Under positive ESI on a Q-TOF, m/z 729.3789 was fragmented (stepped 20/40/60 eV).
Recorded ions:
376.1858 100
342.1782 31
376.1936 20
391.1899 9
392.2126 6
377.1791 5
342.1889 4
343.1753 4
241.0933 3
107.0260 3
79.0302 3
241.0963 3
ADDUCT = [2M+Na]+
NEUTRAL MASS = 353.1964
FORMULA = C18H23N7O
RDBE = 11
SMILES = Cc1c(C(C)NC(=O)N2CCN(c3ccc(C#N)cn3)CC2)cnn1C
NAME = 4-(5-cyanopyridin-2-yl)-N-[1-(1,5-dimethyl-1H-pyrazol-4-yl)ethyl]piperazine-1-carboxamide
